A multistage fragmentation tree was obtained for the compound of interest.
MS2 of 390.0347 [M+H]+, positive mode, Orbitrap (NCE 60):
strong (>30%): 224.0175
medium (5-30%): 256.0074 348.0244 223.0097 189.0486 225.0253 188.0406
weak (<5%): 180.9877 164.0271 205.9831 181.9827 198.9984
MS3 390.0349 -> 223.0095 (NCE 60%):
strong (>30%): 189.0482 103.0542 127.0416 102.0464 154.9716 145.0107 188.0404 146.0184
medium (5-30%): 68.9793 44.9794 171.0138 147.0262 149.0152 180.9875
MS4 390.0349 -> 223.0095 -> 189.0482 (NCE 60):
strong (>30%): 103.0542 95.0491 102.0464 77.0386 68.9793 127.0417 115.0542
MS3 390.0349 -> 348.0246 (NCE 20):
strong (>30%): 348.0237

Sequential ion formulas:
C14H17ClN3O4S2+ -(C2H2O)-> C12H15ClN3O3S2+
Formula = C14H16ClN3O4S2
Class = Benzene and substituted derivatives / Benzenesulfonamides
Smiles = O=C(C)Nc1nc(C)c(-c2ccc(Cl)c(S(=O)(=O)NCCO)c2)s1
Name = PIK-93
